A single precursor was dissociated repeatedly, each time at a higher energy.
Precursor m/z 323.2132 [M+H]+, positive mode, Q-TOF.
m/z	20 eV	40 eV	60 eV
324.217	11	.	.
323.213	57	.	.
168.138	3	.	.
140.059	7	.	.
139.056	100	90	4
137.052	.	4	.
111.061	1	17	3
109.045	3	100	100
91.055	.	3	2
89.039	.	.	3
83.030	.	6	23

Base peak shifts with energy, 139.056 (C8H8FO+) first, then 109.045 (C7H6F+) at the top of the ramp.
FRAGMENTS: 139.056 C8H8FO+, 111.061 C7H8F+, 109.045 C7H6F+, 83.030 C5H4F+
FORMULA: C18H27FN2O2
SMILES: COc1ccc(F)cc1CNC1CCN(C(=O)C(C)(C)C)CC1
